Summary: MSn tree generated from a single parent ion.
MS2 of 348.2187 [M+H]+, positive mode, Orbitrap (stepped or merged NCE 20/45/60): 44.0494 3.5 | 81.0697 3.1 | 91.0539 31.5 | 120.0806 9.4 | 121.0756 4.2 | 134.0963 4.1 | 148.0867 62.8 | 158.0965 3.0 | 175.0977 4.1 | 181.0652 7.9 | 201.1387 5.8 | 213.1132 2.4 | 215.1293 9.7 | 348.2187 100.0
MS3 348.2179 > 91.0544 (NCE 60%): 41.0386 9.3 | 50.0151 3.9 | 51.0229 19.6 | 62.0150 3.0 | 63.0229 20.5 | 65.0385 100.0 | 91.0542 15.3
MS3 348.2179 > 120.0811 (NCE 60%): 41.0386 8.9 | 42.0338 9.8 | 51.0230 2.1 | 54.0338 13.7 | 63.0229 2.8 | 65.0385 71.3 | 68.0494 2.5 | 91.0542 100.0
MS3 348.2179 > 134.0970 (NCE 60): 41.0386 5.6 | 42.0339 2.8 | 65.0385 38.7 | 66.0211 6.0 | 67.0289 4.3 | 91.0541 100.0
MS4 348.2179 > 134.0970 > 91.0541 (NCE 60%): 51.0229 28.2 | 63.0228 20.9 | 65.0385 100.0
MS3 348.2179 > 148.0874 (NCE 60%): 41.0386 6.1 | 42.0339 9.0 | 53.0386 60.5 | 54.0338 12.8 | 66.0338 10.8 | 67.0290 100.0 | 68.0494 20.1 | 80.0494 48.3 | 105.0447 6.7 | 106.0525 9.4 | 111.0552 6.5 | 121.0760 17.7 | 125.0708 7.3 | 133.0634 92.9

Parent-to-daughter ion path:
C21H26N5+ -(C14H19N5)-> C7H7+
C21H26N5+ -(C13H16N4)-> C8H10N+
C21H26N5+ -(C12H14N4)-> C9H12N+ -(C2H5N)-> C7H7+
C21H26N5+ -(C13H16N2)-> C8H10N3+
1. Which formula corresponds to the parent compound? C21H25N5
2. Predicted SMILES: Cc1cc(N2CC3CN(Cc4ccccc4)CC3C2)n2nc(C)cc2n1
